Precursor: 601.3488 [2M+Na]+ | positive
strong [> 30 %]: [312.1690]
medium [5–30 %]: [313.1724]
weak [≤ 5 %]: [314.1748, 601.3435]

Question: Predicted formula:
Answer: C16H23N3O2
Question: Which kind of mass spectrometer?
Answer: Bruker timsTOF Pro 2
Question: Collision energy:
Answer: 20 eV
Question: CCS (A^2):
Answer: 249.9
